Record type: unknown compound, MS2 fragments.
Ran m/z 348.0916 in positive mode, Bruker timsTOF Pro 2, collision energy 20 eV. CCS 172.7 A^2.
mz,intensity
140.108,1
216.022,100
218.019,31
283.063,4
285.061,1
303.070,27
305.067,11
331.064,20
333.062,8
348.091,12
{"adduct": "[M+H]+", "neutral_mass": "347.0837", "precursor_ion": "C17H16ClFN3O2+", "fragments": "331.064 C17H13ClFN2O2+; 303.070 C16H13ClFN2O+; 283.063 C16H12ClN2O+", "neutral_losses": "H3N (ammonia) to 331.064, CH3NO (formamide (or NH3 + CO)) to 303.070", "formula": "C17H15ClFN3O2", "rdbe": "11", "groups": "amide, benzene ring, pyridine, pyrrolidine, aryl chloride", "smiles": "C1(C(N)=O)CC(F)CN1C(=O)c1cc(-c2ccccn2)ccc1Cl"}
